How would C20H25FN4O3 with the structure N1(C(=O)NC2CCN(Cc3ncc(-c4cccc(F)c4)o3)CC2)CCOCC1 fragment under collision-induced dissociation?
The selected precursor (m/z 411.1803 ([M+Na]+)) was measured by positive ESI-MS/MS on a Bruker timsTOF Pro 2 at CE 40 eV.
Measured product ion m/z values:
114.0559 (11) 183.1129 (48) 226.1562 (12) 226.1607 (8) 324.1054 (9)
324.1134 (24) 411.1819 (100)
CCS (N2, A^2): 206.3
